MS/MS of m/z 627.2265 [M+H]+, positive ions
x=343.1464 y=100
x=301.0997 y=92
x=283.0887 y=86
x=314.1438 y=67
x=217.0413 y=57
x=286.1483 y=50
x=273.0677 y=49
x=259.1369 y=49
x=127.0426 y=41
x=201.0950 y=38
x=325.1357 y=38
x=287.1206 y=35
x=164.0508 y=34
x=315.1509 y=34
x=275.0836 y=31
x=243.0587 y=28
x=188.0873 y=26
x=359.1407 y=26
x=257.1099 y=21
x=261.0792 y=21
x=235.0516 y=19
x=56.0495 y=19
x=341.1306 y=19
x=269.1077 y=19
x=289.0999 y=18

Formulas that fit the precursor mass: C31H32F2N4O8 (+0.6 ppm), C32H36F2N4O3S2 (-0.7 ppm), C39H31FN2O5 (-4.0 ppm); 441 CHNOPSFCl formulas within 5 ppm. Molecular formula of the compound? C31H32F2N4O8. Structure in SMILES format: CC(=O)NCC1CN(c2ccc(OCC3(O)CCN(c4cc5c(cc4F)c(=O)c(C(=O)O)cn5C4CC4)CC3)c(F)c2)C(=O)O1. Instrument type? Orbitrap ID-X. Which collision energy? NCE 60.
